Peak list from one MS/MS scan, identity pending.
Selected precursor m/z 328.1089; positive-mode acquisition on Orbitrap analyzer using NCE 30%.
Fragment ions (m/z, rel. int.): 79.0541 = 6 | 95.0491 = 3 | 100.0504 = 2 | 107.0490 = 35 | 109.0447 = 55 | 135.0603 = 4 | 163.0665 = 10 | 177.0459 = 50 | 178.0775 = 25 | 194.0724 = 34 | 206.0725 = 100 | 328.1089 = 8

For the [M+H]+ case the neutral comes to 328.1089 - 1.0073 = 327.1016 Da.
Formula: C17H14FN3O3, -0.9 ppm, RDBE 12 (one of 31 candidates at 5 ppm).
Product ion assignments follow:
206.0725 C10H9FN3O+, loss of C7H6O2
194.0724 C9H9FN3O+, loss of C8H6O2
178.0775 C9H9FN3+, loss of C8H6O3
177.0459 C9H6FN2O+, loss of C8H9NO2
109.0447 C7H6F+, loss of C10H9N3O3; fluorobenzyl
107.0490 C7H7O+, loss of C10H8FN3O2
79.0541 C6H7+, loss of C11H8FN3O3
Identified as O=C(COc1ccccc1)Nc1nnc(Cc2ccc(F)cc2)o1 (molecular formula C17H14FN3O3).
